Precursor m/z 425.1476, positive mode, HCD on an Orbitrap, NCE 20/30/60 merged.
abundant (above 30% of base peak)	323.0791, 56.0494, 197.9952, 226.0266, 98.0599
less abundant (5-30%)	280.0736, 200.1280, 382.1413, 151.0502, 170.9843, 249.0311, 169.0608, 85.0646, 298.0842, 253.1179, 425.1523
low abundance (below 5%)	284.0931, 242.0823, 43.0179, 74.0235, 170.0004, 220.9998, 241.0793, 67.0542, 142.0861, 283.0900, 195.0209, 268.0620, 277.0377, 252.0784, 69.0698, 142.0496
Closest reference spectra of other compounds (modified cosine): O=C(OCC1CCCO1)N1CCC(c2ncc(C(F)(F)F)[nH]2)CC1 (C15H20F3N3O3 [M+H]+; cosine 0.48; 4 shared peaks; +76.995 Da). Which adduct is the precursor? [M+H]+. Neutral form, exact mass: 424.1401. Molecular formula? C20H25ClN2O6. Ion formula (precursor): C20H26ClN2O6+. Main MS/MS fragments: 323.0791 C15H16ClN2O4+, 226.0266 C10H9ClNO3+, 197.9952 C8H5ClNO3+. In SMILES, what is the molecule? CCOc1cc(C2NC(=O)N(C)C(C)=C2C(=O)OCC2CCCO2)cc(Cl)c1O.
